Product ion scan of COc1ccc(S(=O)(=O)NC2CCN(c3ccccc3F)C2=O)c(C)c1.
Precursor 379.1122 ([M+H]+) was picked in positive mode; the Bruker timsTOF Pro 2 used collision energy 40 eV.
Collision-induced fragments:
77.039:6[C6H5+] 91.055:18[C7H7+] 106.042:3[C7H6O+] 108.058:7 109.011:3[C6H5S+] 121.065:100[C8H9O+] 124.056:2[C7H7FN+] 137.060:19 141.038:4 169.032:4[C8H9O2S+] 185.028:11
CCS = 186.2
